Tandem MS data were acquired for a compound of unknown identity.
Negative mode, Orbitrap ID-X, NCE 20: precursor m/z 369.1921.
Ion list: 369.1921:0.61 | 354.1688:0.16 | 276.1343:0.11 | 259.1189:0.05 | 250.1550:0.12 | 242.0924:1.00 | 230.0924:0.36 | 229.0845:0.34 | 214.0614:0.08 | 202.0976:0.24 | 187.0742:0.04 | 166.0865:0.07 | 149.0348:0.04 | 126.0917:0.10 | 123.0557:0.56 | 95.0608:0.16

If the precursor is [M-H]-, then M = 369.1921 + 1.0073 = 370.1994 Da.
There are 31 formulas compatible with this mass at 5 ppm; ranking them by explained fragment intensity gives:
C20H26N4O3 -3.0 ppm, 100%
C15H27ClN8O -0.7 ppm, 89%
C10H24F2N10O3 -1.9 ppm, 89%
Fragment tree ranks C20H26N4O3 first (-3.0 ppm, RDBE 10).
Fragment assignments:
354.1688 C19H22N4O3-, loss of a methyl radical (CH3)
242.0924 C13H12N3O2-, loss of C7H13NO
230.0924 C12H12N3O2-, loss of C8H13NO
229.0845 C12H11N3O2-, loss of C8H14NO
202.0976 C11H12N3O-, loss of C9H13NO2
123.0557 C6H7N2O-, loss of C14H18N2O2
95.0608 C5H7N2-, loss of C15H18N2O3
Suggested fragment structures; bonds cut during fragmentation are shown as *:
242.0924 *CC(=O)Nc1c(C)n(C)n(-c2ccccc2)c1=O
230.0924 *C(=O)Nc1c(C)n(C)n(-c2ccccc2)c1=O
229.0845 *C(=O)Nc1c(C)n(C)n(-c2ccccc2)c1=O
202.0976 *Nc1c(C)n(C)n(-c2ccccc2)c1=O
Match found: C20H26N4O3 / Cc1c(NC(=O)CNC(=O)C2CCCCC2)c(=O)n(-c2ccccc2)n1C
